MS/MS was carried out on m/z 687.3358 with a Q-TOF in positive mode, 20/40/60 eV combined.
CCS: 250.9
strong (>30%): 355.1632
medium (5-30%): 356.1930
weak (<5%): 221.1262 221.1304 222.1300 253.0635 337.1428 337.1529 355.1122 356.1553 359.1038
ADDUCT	[2M+Na]+
NEUTRAL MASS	332.1736
FORMULA	C18H24N2O4
FRAGMENTS	355.1632 C18H24N2NaO4+
SMILES	O=C(Cc1ccccc1O)N1CCC(C(=O)N2CCOCC2)CC1
